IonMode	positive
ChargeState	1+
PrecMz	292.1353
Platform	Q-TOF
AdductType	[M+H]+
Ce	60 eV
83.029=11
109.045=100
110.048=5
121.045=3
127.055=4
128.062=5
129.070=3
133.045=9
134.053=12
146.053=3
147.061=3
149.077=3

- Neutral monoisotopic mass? 291.1271
- Provide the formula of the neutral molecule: C16H18FNO3
- Main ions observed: 134.053 C9H7F+, 133.045 C9H6F+, 128.062 C10H8+, 127.055 C10H7+, 109.045 C7H6F+
- Title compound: 1-{1-[(2-fluorophenyl)methyl]cyclopropanecarbonyl}pyrrolidine-3-carboxylic acid
- SMILES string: C(=O)(O)C1CCN(C(=O)C2(Cc3ccccc3F)CC2)C1
